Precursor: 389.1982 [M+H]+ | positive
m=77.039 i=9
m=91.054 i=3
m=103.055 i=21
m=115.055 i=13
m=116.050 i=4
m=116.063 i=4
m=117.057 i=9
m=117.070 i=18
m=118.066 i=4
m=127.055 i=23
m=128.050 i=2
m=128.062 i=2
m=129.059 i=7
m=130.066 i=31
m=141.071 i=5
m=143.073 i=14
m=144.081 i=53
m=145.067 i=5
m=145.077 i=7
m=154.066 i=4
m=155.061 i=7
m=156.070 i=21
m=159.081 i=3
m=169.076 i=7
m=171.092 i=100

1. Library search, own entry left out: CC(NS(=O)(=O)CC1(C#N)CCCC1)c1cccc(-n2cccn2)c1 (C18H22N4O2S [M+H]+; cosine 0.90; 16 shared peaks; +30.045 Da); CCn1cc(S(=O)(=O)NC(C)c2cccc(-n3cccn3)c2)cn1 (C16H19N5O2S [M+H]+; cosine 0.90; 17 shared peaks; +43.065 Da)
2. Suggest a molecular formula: C23H24N4O2
3. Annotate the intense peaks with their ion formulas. 171.092 C11H11N2+; 144.081 C10H10N+; 130.066 C9H8N+; 127.055 C10H7+; 103.055 C8H7+
4. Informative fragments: 77.039 = phenyl
5. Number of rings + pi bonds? 14
6. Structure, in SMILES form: CC(NC(=O)N1CC=C(c2ccc(O)cc2)CC1)c1ccc(-n2cccn2)cc1
7. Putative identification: 4-(4-hydroxyphenyl)-N-{1-[4-(1H-pyrazol-1-yl)phenyl]ethyl}-1,2,3,6-tetrahydropyridine-1-carboxamide
8. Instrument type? Bruker timsTOF Pro 2
9. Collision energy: 60 eV
10. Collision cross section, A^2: 204.4
